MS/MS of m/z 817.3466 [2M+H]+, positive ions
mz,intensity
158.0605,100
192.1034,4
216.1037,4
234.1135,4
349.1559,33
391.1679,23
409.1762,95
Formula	C23H24N2O5
Fragments	409.1762 C23H25N2O5+, 234.1135 C13H16NO3+, 216.1037 C13H14NO2+, 192.1034 C11H14NO2+, 158.0605 C10H8NO+
Groups	carboxylic acid, amide, methoxy, benzene ring, indole
Smiles	COc1cc2c(cc1OC)C(CC(=O)O)N(C(=O)c1cccc3c1ccn3C)CC2
Name	2-[6,7-dimethoxy-2-(1-methyl-1H-indole-4-carbonyl)-1,2,3,4-tetrahydroisoquinolin-1-yl]acetic acid
Instrument	Bruker timsTOF Pro 2
Collision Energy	40 eV
Ccs	292.6
